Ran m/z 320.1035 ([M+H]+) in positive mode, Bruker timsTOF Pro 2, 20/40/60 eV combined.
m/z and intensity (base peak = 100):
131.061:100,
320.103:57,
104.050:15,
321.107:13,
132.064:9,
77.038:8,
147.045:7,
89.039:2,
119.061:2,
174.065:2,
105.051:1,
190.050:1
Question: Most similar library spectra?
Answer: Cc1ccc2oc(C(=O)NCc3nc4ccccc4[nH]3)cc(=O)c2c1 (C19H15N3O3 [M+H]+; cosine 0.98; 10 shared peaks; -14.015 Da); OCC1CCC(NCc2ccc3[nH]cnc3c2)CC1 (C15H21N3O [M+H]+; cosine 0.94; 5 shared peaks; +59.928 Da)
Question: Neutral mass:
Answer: 319.0957
Question: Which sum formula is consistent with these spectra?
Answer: C18H13N3O3
Question: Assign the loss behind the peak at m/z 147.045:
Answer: C9H7N3O
Question: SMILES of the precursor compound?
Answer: O=C(NCc1nc2ccccc2[nH]1)c1cc(=O)c2ccccc2o1
